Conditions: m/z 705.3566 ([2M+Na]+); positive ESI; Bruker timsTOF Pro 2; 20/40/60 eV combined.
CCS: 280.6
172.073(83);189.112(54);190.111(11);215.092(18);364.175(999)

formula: C18H23N5O2
smiles: O=C(Nc1ncn(C2CCCCC2)n1)NC1c2ccccc2CC1O
name: 1-(1-cyclohexyl-1H-1,2,4-triazol-3-yl)-3-(2-hydroxy-2,3-dihydro-1H-inden-1-yl)urea
